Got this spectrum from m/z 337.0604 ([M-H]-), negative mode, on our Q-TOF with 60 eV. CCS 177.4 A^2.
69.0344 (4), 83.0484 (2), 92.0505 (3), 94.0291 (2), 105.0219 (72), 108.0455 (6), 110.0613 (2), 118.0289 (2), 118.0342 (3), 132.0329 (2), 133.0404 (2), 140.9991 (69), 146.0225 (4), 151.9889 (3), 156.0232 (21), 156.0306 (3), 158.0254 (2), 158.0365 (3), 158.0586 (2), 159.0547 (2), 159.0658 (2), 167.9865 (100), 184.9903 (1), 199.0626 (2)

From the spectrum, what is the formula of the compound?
C15H15ClN2O5
Fragment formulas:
167.9865 C7H3ClNO2-; 156.0232 C7H7ClNO-; 108.0455 C6H6NO-
Structural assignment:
COc1cc(NC(=O)Cc2c(C)noc2C)c(Cl)cc1C(=O)O
